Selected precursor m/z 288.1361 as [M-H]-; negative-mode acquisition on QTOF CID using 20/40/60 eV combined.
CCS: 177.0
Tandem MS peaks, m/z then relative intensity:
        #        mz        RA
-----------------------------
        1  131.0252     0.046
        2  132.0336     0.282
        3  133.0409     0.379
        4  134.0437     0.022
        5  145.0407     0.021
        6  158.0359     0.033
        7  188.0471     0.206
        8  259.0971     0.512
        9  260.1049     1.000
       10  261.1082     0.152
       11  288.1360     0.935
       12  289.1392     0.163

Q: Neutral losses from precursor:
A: C2H4 (ethylene) to 260.1049
Q: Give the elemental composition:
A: C15H19N3O3
Q: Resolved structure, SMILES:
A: CCOc1nc2ccc(C(=O)NCC3CCCO3)cc2[nH]1
